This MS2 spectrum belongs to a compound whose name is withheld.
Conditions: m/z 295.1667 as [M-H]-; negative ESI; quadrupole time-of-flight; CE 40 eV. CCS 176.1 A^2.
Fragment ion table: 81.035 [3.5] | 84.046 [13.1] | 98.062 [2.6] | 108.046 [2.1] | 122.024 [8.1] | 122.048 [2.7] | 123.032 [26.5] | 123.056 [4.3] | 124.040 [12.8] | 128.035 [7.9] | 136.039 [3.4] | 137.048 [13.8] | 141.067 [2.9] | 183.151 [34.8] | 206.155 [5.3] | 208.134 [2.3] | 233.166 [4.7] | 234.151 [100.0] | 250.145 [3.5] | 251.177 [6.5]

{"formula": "C15H24N2O4", "smiles": "C1(C(=O)N(CCC2CCCCC2)CC(N)=O)CC1C(=O)O", "name": "2-[(carbamoylmethyl)(2-cyclohexylethyl)carbamoyl]cyclopropane-1-carboxylic acid"}
